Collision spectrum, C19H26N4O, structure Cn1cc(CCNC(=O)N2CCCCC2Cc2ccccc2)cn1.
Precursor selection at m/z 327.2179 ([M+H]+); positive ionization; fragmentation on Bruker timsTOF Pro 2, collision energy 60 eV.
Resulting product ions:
strong (>30%): 91.055 [C7H7+] 117.070 [C9H9+]
medium (5-30%): 84.081 [C5H10N+] 109.077 [C6H9N2+] 115.055 [C9H7+] 129.070 [C10H9+] 131.086 [C10H11+] 156.081 [C11H10N+] 184.113 [C13H14N+]
weak (<5%): 105.070 [C8H9+] 128.050 [C9H6N+] 128.063 [C10H8+]
